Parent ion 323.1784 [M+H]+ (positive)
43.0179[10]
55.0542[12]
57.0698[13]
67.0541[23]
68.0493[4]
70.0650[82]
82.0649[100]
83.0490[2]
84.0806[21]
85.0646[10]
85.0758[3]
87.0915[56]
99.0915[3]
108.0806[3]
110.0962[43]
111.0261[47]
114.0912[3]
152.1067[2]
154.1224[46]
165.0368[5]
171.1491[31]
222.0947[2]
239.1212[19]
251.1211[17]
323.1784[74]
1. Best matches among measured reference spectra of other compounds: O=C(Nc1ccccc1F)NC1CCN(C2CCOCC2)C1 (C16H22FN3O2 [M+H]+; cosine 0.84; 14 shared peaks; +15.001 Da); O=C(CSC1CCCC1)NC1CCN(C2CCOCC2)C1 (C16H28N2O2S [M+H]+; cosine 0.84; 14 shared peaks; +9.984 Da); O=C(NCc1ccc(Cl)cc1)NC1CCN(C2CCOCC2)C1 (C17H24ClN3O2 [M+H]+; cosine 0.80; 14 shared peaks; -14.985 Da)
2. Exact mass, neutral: 322.1715
3. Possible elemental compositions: C17H26N2O2S (-1.2 ppm), C14H24F2N2O4 (+2.2 ppm), C10H23FN8OS (+3.6 ppm), C18H27O3P (+4.2 ppm); 13 CHNOPSFCl formulas within 5 ppm
4. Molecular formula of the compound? C17H26N2O2S
5. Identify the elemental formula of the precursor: C17H27N2O2S+
6. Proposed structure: Cc1ccsc1CCC(=O)NC1CCN(C2CCOCC2)C1
7. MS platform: Orbitrap ID-X
8. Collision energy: NCE 45
